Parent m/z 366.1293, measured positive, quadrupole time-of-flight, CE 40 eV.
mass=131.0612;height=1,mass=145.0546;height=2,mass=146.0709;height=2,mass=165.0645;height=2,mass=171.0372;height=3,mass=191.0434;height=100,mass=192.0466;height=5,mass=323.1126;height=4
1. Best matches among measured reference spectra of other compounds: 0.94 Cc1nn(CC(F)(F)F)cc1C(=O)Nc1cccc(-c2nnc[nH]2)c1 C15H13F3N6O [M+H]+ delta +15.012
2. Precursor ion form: [M+H]+
3. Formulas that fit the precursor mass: C15H14F3N7O (+2.3 ppm), C12H18F3N7OS (-7.0 ppm), C11H21Cl2N9O (-7.1 ppm), C14H21F6NOS (-7.6 ppm), C16H20ClN5O3 (-9.4 ppm); 99 CHNOPSFCl formulas within 10 ppm
4. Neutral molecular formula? C15H14F3N7O
5. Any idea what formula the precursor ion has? C15H15F3N7O+
6. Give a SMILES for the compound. Cc1nn(CC(F)(F)F)cc1C(=O)Nc1cccc(-n2nnnc2C)c1
